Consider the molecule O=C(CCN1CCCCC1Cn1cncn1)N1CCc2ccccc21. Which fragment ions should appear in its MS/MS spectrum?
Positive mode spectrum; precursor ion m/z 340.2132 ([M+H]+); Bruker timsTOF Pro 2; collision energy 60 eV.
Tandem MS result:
77.0386,0.03 [C6H5+]
79.0545,0.06 [C6H7+]
81.0701,0.11 [C6H9+]
82.0653,0.54 [C5H8N+]
84.0810,0.02 [C5H10N+]
94.0656,0.03 [C6H8N+]
95.0724,0.03 [C6H9N+]
96.0802,0.03 [C6H10N+]
108.0810,0.02 [C7H10N+]
110.0968,1.00 [C7H12N+]
118.0652,0.07 [C8H8N+]
128.0499,0.23 [C9H6N+]
132.0819,0.05 [C9H10N+]
146.0608,0.14 [C9H8NO+]
146.0971,0.03 [C10H12N+]
174.0908,0.05 [C11H12NO+]
179.1300,0.08 [C9H15N4+]
Ion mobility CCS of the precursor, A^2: 182.3
